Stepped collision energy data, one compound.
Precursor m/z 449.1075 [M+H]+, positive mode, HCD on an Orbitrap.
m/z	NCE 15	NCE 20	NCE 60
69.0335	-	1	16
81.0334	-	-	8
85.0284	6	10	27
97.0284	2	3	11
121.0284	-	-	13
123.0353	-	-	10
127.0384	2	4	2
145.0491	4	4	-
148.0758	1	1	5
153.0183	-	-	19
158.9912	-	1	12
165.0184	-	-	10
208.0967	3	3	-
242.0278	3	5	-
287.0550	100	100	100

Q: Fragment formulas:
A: 287.0550 C15H11O6+, 153.0183 C7H5O4+, 97.0284 C5H5O2+, 85.0284 C4H5O2+, 69.0335 C4H5O+
Q: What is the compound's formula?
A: C21H20O11
Q: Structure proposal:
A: O=c1c(OC2OC(CO)C(O)C(O)C2O)c(-c2ccc(O)cc2)oc2cc(O)cc(O)c12
Q: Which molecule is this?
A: Astragalin
